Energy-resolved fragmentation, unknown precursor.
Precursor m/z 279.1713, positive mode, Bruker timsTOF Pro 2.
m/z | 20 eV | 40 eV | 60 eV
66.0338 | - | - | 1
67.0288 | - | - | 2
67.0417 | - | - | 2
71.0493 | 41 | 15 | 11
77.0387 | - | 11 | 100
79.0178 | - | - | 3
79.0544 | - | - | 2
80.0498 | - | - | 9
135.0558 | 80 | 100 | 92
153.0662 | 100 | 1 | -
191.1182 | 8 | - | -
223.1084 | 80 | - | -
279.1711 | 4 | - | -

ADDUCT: [M+H]+
FRAGMENTS: 223.1084 C11H15N2O3+; 153.0662 C7H9N2O2+; 135.0558 C7H7N2O+; 71.0493 C4H7O+
FORMULA: C15H22N2O3
SMILES: n1c(C(=O)OC2CCOC2)cc(C2CC2)n1C(C)(C)C
